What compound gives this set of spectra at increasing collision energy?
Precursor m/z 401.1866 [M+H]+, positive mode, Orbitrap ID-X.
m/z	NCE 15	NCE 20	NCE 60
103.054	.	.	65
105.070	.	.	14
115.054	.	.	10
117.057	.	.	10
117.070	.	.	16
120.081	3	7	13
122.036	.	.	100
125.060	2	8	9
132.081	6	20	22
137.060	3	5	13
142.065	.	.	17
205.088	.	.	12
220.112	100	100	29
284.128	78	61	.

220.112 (C16H14N+) dominates at low energy and 122.036 (C7H6O2+) at high energy.
fragments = 284.128 C17H18NO3+; 220.112 C16H14N+; 205.088 C15H11N+; 142.065 C10H8N+; 137.060 C8H9O2+; 132.081 C9H10N+; 122.036 C7H6O2+; 120.081 C8H10N+
formula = C25H24N2O3
smiles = COc1ccccc1OCC(=O)NCC(c1ccccc1)c1c[nH]c2ccccc12
